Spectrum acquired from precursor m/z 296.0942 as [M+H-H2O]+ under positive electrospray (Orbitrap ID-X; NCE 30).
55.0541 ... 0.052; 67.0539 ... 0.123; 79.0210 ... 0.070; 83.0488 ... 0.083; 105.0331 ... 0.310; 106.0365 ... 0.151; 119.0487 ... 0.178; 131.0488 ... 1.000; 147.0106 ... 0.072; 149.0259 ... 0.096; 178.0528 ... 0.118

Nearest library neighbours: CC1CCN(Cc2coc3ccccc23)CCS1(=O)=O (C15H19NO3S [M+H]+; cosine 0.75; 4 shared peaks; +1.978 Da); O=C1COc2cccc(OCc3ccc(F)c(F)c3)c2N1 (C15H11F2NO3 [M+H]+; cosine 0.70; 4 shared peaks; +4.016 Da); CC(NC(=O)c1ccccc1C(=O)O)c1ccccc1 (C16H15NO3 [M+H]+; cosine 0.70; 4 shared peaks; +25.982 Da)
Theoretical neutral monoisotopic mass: 313.0984
Formula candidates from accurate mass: C9H20ClN5O3S (-0.2 ppm), C12H21F2NO2S2 (-2.2 ppm), C14H19NO5S (-2.9 ppm); 22 CHNOPSFCl formulas within 5 ppm
Molecular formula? C14H19NO5S
Precursor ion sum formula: C14H18NO4S+
Write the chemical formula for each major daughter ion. 178.0528 C6H12NO3S+; 149.0259 C5H9O3S+; 147.0106 C5H7O3S+; 131.0488 C9H7O+; 119.0487 C8H7O+; 105.0331 C7H5O+; 83.0488 C5H7O+; 67.0539 C5H7+
Annotation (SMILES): O=C(O)c1ccc(CCNS(=O)(=O)CC2CCCO2)cc1
